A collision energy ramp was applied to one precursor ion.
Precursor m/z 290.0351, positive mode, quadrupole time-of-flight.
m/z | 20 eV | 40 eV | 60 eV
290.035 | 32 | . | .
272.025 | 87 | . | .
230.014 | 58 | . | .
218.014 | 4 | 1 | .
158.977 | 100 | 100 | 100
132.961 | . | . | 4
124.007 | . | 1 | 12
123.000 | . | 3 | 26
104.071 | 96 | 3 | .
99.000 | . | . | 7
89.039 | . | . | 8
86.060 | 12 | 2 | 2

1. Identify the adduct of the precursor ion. [M+H]+
2. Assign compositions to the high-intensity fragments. 272.025 C12H12Cl2NO2+; 230.014 C10H10Cl2NO+; 158.977 C7H5Cl2+; 124.007 C7H5Cl+; 123.000 C7H4Cl+; 104.071 C4H10NO2+; 86.060 C4H8NO+
3. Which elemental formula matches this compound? C12H13Cl2NO3
4. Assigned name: 3-[2-(2,4-dichlorophenyl)-N-methylacetamido]propanoic acid
5. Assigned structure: CN(CCC(=O)O)C(=O)Cc1ccc(Cl)cc1Cl
